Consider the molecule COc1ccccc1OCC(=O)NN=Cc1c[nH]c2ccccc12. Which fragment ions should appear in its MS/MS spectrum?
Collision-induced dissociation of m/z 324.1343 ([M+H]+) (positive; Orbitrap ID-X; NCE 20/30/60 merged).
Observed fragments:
m/z, RA, Ion
116.0492, 0.19, C8H6N+
117.0571, 0.10, C8H7N+
122.0360, 0.18, 
130.0650, 0.23, C9H8N+
132.0680, 0.10, C8H8N2+
137.0596, 0.12, C8H9O2+
142.0524, 0.17, C9H6N2+
143.0602, 0.45, C9H7N2+
144.0680, 0.55, C9H8N2+
157.0759, 0.13, 
159.0790, 0.14, C9H9N3+
170.0600, 0.48, 
172.0869, 1.00, C10H10N3+
200.0818, 0.22, C11H10N3O+
201.0897, 0.14, C11H11N3O+
324.1341, 1.00, C18H18N3O3+
